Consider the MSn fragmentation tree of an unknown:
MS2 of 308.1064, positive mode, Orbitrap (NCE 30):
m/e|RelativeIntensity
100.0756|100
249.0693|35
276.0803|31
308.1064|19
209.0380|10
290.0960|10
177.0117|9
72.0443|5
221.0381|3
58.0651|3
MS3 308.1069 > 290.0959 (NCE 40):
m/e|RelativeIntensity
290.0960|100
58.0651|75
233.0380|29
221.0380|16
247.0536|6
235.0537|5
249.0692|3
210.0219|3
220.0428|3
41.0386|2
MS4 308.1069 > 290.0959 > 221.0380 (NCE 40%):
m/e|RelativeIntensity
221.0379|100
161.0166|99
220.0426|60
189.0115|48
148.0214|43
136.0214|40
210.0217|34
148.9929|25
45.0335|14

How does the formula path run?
C14H18N3O3S+ -(H2O)-> C14H16N3O2S+ -(C4H7N)-> C10H9N2O2S+
PRECURSOR_TYPE:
[M+H]+
Which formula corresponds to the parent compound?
C14H17N3O3S
Can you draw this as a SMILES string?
COC(=O)c1cnc(NCCCNC(C)=O)c2ccsc12
